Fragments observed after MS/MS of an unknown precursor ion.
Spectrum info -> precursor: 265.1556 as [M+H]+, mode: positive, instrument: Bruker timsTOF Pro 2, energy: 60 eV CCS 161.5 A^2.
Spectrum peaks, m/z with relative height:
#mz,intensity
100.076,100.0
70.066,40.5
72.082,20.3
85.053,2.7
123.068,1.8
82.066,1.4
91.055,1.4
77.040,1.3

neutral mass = 264.1474
precursor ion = C14H21N2O3+
fragments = 100.076 C5H10NO+; 72.082 C4H10N+; 70.066 C4H8N+
diagnostic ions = 100.076 = methylene-morpholinium
formula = C14H20N2O3
rdbe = 6
groups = amide, phenol, tertiary amine, benzene ring, morpholine
smiles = Cc1ccc(NC(=O)C2COCCN2C)c(C)c1O
